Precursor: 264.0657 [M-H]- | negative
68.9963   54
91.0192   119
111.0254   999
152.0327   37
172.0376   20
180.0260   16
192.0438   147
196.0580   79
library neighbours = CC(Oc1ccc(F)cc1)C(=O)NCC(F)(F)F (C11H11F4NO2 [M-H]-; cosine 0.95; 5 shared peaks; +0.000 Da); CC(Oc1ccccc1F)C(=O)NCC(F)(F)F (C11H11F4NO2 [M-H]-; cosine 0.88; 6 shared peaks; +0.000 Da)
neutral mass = 265.0726
formula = C11H11F4NO2
fragments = 196.0580 C10H8F2NO-, 152.0327 C5H5F3NO-, 111.0254 C6H4FO-, 91.0192 C6H3O-, 68.9963 CF3-
smiles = CC(Oc1cccc(F)c1)C(=O)NCC(F)(F)F
instrument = Bruker timsTOF Pro 2
collision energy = stepped 20/40/60 eV
ccs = 151.7
